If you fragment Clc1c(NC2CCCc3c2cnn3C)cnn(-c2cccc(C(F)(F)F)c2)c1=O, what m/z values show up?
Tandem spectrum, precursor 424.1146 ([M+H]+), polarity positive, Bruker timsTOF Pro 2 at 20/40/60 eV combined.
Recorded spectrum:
[
135.092 (1000)
290.031 (84) "C11H8ClF3N3O+"
94.066 (26) "C6H8N+"
270.025 (24) "C11H7ClF2N3O+"
]
Collision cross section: 201.8
